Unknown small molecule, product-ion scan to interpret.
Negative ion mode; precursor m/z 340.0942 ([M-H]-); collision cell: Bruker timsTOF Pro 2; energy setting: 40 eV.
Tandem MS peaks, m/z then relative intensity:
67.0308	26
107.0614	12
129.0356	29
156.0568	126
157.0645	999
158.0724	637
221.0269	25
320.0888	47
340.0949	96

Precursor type [M-H]-; M(neutral) = 340.0942 + 1.0073 = 341.1015 Da.
Elemental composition C15H17F2N3O2S (+1.5 ppm, RDBE 8), picked from 81 formulas within 10 ppm.
Key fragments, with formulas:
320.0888 C15H15FN3O2S-, loss of hydrogen fluoride (FH)
158.0724 C9H8N3-, loss of C6H8F2O2S
156.0568 C9H6N3-, loss of C6H10F2O2S
Each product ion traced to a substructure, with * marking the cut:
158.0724 *Nc1cccc(-n2ccnc2)c1
156.0568 *Nc1cccc(-n2ccnc2)c1
Identified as n1ccn(-c2cccc(NS(=O)(=O)CC3CCC(F)(F)C3)c2)c1 (molecular formula C15H17F2N3O2S).
